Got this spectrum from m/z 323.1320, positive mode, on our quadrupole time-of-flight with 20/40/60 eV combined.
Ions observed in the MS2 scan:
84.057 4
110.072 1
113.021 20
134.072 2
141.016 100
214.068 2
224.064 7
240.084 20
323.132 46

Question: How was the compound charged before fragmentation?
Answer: [M+H]+
Question: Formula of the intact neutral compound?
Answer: C15H16F2N4O2
Question: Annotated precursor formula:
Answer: C15H17F2N4O2+
Question: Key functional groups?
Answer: amide; methoxy; benzene ring; pyrrolidine; aryl fluoride
Question: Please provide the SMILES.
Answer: n1ncn(C)c1C1CC(OC)CN1C(=O)c1cc(F)ccc1F
